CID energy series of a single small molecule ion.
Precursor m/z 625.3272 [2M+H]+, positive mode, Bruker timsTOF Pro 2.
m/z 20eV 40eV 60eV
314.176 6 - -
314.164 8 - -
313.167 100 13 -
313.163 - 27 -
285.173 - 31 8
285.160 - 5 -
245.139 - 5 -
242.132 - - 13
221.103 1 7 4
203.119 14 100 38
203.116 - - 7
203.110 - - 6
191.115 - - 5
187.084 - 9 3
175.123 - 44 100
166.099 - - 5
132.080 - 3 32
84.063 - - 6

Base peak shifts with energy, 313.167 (C17H21N4O2+) first, then 175.123 (C11H15N2+) at the top of the ramp.
{"fragments": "313.167 C17H21N4O2+, 285.173 C16H21N4O+, 242.132 C14H16N3O+, 203.119 C12H15N2O+, 175.123 C11H15N2+, 132.080 C9H10N+", "formula": "C17H20N4O2", "smiles": "Cc1ccccc1C1C(=O)NCCN1Cc1noc(C2CC2)n1"}
